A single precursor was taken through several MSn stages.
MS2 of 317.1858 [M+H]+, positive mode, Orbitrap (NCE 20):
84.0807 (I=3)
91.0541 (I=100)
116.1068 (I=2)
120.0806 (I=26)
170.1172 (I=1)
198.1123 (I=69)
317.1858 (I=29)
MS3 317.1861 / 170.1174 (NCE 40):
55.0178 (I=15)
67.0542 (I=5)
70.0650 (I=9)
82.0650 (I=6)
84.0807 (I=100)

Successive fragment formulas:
C18H25N2O3+, minus C9H9NO gives C9H16NO2+
{"formula": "C18H24N2O3", "smiles": "COC1CCCN(C(=O)C2CC(=O)N(Cc3ccccc3)C2)C1"}
